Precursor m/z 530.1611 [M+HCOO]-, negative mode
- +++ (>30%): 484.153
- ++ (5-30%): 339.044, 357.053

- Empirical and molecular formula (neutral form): C24H25ClFN5O3
- What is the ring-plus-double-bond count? 14
- Class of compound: Organoheterocyclic compounds > Diazanaphthalenes > Benzodiazines
- Proposed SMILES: C=CC(=O)Nc1cc2c(Nc3ccc(F)c(Cl)c3)ncnc2cc1OCCCN1CCOCC1
- Can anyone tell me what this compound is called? Canertinib
- Which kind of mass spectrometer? Orbitrap ID-X
- CE: NCE 30
